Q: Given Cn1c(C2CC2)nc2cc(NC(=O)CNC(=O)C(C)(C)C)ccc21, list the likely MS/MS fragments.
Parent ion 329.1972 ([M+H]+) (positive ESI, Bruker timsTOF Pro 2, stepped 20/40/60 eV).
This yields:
over 30%: 188.119 [C11H14N3+], 329.197 [C18H25N4O2+]
5 to 30%: 147.080, 172.090, 173.096, 200.119 [C12H14N3+], 214.098 [C12H12N3O+], 245.140 [C13H17N4O+]
CCS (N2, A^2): 191.0
